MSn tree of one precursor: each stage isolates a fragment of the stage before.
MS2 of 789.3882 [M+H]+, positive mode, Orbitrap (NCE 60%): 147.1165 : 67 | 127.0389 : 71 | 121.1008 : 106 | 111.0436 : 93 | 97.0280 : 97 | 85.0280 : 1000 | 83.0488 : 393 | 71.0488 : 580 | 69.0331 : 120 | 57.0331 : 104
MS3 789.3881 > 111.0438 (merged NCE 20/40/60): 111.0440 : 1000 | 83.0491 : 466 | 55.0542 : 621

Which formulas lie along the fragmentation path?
C38H61O17+ -(C32H54O15)-> C6H7O2+
formula: C38H60O17
smiles: C=C1CC23CCC4C(C)(C(=O)OC5OC(CO)C(O)C(O)C5O)CCCC4(C)C2CCC1(OC1OC(CO)C(O)C(O)C1OC1OC(C)C(O)C(O)C1O)C3
name: Dulcoside A
reported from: Stevia rebaudiana
